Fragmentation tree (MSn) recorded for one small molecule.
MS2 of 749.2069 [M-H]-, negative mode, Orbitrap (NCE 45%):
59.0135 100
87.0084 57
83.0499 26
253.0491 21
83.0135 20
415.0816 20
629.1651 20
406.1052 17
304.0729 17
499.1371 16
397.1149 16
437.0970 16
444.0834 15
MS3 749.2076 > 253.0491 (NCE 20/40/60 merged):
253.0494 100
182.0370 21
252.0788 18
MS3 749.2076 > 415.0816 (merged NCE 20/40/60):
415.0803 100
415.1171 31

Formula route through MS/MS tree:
C38H37O16- -(C23H28O12)-> C15H9O4-
C38H37O16- -(C14H22O9)-> C24H15O7-
formula	C38H38O16
smiles	C(C)(=O)OC(C)C1C(C)(O)CC(=O)C23OC12C(=O)c1ccc(-c2ccc4c(c2O)C(O)C25OC2(C4=O)C(C(C)OC(C)=O)C(C)(O)CC5=O)c(O)c1C3O
name	Julichrome Q3-3
